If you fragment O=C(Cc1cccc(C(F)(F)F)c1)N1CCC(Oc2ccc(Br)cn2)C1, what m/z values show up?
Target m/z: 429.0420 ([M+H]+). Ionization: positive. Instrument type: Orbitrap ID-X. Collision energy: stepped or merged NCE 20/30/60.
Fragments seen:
m/z, abundance, Ion
68.049, 6, C4H6N+
70.065, 100, C4H8N+
159.041, 8, C8H6F3+
173.955, 21, C5H5BrNO+
256.094, 34, C13H13F3NO+
429.042, 26, C18H17BrF3N2O2+
